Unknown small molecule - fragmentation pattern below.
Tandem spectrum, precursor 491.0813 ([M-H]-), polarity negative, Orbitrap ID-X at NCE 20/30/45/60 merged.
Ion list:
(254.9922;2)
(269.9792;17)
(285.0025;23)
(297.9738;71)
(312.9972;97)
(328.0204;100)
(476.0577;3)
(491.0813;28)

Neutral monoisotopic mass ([M-H]-): 491.0813 + 1.0073 = 492.0886 Da
5 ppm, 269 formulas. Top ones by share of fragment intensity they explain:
C19H20N6O6S2 0.0 ppm, 99%
C21H23F3O6S2 -0.5 ppm, 98%
C17H20ClF2N6O5P -0.7 ppm, 68%
C21H17N8O3PS +0.8 ppm, 93%
C22H20O13 -3.7 ppm, 100%
The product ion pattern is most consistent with C22H20O13 (mass error -3.7 ppm, RDBE 13).
Assign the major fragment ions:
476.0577 C21H16O13-, loss of a methyl radical (CH3)
328.0204 C16H8O8-, loss of C6H11O5
312.9972 C15H5O8-, loss of C7H14O5
285.0025 C14H5O7-, loss of C8H14O6
Which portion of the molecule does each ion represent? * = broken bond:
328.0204 *Oc1cc2c(=O)oc3c(OC)c(O)cc4c(=O)oc(c1OC)c2c34
On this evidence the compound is 3,3'-Di-O-Methylellagic Acid 4'-Glucoside (C22H20O13), SMILES COc1c(O)cc2c(=O)oc3c(OC)c(OC4OC(CO)C(O)C(O)C4O)cc4c(=O)oc1c2c34.
Structural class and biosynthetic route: Shikimates and Phenylpropanoids; Coumarins; Simple coumarins
Which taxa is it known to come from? Tamarix senegalensis, Tamarix nilotica, Tamarix aphylla
